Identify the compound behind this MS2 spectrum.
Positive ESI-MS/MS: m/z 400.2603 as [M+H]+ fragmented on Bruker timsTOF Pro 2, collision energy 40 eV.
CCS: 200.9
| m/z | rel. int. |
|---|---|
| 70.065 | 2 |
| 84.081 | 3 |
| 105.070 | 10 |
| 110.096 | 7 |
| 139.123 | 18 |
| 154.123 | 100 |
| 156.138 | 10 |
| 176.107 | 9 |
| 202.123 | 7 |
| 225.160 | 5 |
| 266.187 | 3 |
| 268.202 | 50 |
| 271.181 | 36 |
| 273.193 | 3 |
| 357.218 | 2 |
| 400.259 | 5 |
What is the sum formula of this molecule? C23H33N3O3
functional_groups: amide; lactam; tertiary amine; benzene ring; piperazine
Structure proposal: Cc1ccc(CC(=O)N2CCN(C3CCCN(C4CCOCC4)C3=O)CC2)cc1
Library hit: 3-{4-[2-(4-methylphenyl)acetyl]piperazin-1-yl}-1-(oxan-4-yl)piperidin-2-one
